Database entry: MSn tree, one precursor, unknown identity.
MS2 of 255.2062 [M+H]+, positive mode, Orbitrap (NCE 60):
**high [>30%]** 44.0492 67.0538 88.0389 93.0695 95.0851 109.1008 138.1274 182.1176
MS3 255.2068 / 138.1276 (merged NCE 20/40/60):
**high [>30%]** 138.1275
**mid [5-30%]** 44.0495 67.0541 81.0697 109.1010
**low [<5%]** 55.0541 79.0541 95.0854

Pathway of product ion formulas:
C14H27N2O2+, minus C5H11NO2 gives C9H16N+
formula: C14H26N2O2
smiles: CC(C)(C)OC(=O)N1CCC2(CCC(N)C2)CC1
